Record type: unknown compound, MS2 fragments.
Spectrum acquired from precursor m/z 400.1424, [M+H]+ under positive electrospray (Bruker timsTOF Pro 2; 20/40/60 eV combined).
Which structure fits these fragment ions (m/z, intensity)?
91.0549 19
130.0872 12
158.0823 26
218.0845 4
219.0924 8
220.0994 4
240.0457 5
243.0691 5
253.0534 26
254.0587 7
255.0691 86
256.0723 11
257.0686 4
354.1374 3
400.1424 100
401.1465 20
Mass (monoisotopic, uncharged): 399.1350
Note: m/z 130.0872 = C6H12NO2+
What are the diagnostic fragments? 91.0549 = benzyl/tropylium
Proposed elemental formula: C21H22ClN3O3
Determine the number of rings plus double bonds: 12
Substructure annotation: carboxylic acid; methoxy; tertiary amine; benzene ring; pyrrolidine; imidazole; aryl chloride
Connectivity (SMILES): COC1CC(C(=O)O)N(Cc2nc3cc(Cl)ccc3n2Cc2ccccc2)C1
What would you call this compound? 1-[(1-benzyl-5-chloro-1H-1,3-benzodiazol-2-yl)methyl]-4-methoxypyrrolidine-2-carboxylic acid
